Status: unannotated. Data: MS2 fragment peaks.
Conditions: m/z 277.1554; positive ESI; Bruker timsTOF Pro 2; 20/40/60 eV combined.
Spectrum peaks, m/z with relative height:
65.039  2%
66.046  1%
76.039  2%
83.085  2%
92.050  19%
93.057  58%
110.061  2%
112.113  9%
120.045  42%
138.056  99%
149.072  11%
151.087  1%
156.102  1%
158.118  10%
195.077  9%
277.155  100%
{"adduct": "[M+H]+", "neutral_mass": "276.1474", "precursor_ion": "C15H21N2O3+", "fragments": "149.072 C8H9N2O+; 138.056 C7H8NO2+; 120.045 C7H6NO+; 93.057 C6H7N+; 92.050 C6H6N+", "formula": "C15H20N2O3", "rdbe": "7", "groups": "carboxylic acid, amide, pyridine", "smiles": "O=C(O)CN(C(=O)Cc1cccnc1)C1CCCCC1"}
